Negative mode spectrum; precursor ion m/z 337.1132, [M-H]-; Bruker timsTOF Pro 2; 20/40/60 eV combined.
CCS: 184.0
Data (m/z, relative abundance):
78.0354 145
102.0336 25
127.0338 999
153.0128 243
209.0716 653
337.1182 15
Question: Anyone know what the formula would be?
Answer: C18H18N4OS
Question: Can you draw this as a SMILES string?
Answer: Cc1nc(CNC(=O)NC(c2ccccc2)c2ccncc2)cs1
